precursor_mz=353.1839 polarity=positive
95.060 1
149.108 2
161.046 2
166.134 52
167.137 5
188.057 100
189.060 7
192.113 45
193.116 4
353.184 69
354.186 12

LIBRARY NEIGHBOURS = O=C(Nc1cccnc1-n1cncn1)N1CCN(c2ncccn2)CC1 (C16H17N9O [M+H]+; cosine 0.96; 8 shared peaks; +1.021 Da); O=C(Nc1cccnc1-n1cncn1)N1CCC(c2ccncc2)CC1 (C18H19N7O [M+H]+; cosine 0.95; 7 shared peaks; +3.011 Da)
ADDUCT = [M+H]+
FORMULA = C17H20N8O
SMILES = n1cc(CC2CCN(C(=O)Nc3ccc(-n4nccn4)nc3)C2)cn1C
INSTRUMENT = Bruker timsTOF Pro 2
COLLISION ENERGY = 20 eV
CCS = 186.1
